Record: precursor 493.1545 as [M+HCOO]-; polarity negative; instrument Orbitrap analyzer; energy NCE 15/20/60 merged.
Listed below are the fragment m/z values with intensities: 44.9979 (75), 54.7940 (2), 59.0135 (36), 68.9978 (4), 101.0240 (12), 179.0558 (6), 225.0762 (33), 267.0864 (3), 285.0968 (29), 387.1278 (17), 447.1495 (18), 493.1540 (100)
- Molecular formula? C19H28O12
- Name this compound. 8-O-Acetyl shanzhiside methyl ester
- Suggested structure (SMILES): COC(=O)C1=COC(OC2OC(CO)C(O)C(O)C2O)C2C1C(O)CC2(C)OC(C)=O
